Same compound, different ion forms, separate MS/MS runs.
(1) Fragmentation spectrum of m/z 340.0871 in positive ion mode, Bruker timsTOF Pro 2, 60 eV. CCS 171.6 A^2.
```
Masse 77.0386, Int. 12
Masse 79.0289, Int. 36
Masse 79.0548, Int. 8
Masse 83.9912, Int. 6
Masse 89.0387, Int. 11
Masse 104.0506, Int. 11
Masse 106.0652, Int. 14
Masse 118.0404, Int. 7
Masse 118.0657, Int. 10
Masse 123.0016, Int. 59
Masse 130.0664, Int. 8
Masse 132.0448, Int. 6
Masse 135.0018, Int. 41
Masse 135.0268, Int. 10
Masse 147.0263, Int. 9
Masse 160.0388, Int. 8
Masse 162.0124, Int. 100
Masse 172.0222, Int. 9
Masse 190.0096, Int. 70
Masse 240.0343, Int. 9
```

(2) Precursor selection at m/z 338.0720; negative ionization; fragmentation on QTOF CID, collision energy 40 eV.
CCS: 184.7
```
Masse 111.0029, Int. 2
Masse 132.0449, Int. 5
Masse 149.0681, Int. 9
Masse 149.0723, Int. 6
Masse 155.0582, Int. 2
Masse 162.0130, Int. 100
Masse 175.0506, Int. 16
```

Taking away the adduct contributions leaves 339.0798 from 340.0871 as [M+H]+; 339.0793 from 338.0720 as [M-H]-.
1. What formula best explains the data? C16H13N5O2S
2. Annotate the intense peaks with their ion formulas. from the [M-H]- precursor, 175.0506 C9H7N2O2-; 162.0130 C7H4N3S-; 149.0723 C8H9N2O-; 132.0449 C8H6NO-
3. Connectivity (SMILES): Cc1ccc(C(N)=O)cc1NC(=O)c1csc(-c2cnccn2)n1
